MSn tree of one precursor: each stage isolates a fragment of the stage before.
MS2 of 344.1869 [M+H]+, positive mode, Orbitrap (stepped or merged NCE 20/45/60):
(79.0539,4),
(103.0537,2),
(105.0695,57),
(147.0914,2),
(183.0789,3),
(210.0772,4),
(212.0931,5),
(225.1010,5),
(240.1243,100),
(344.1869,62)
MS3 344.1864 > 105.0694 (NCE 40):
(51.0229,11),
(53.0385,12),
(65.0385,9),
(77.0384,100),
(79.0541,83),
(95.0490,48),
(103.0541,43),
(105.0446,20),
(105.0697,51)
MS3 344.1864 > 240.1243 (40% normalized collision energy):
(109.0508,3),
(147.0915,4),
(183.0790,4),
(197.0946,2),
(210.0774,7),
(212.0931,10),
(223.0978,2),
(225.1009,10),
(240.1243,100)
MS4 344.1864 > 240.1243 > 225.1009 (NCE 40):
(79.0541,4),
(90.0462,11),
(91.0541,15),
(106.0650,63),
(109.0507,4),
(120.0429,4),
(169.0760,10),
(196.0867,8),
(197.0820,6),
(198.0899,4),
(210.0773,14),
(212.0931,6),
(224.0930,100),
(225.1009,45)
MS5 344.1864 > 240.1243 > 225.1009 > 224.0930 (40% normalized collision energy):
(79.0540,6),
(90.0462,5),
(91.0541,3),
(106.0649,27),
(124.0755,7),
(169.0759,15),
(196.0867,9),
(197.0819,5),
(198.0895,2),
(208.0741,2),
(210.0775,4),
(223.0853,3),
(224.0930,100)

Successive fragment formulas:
C21H22N5+ -(C13H13N5)-> C8H9+
C21H22N5+ -(C8H8)-> C13H14N5+ -(CH3)-> C12H11N5+ -(H)-> C12H10N5+
Which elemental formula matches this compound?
C21H21N5
Deduced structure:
CCc1ccc(Nc2ncnc3c2cnn3Cc2ccc(C)cc2)cc1
